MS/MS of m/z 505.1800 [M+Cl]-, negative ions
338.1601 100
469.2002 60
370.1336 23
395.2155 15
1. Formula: C23H30N6O3S
2. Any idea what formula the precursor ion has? C23H30ClN6O3S-
3. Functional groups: amide, thioether, benzene ring, pyrimidine
4. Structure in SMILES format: CCCn1c(=O)c2ccc(C(=O)NC3CCCC3)cc2n2c(SCC(=O)NC(C)C)nnc12
5. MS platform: Orbitrap ID-X
6. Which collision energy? 20% (normalized)
